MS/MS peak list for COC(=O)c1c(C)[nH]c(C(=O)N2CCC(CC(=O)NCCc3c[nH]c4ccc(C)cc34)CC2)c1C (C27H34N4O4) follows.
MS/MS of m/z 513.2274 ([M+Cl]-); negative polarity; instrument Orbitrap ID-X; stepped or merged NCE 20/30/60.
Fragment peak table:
(298.1923,100) <C18H24N3O->
(141.1028,68) <C7H13N2O->
(477.2520,68) <C27H33N4O4->
(445.2245,12) <C26H29N4O3->
(199.0873,8) <C12H11N2O->
(67.0296,8)
(296.1778,7)
